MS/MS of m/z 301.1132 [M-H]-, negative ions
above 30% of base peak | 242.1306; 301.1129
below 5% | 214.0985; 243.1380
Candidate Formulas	C9H17F3N4O4 (+0.9 ppm), C15H18N4OS (+1.1 ppm), C10H13F3N8 (-3.5 ppm), C12H16F6N2 (-4.3 ppm), C9H21Cl2FN6 (+5.3 ppm); 39 CHNOPSFCl formulas within 10 ppm
Formula	C15H18N4OS
Rdbe	9
Groups	amide, tertiary amine, benzene ring
Smiles	s1cnnc1NC(=O)CN(Cc1ccc(C)cc1)C1CC1
Name	2-{cyclopropyl[(4-methylphenyl)methyl]amino}-N-(1,3,4-thiadiazol-2-yl)acetamide
Instrument	Bruker timsTOF Pro 2
Collision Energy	20 eV
Ccs	177.6
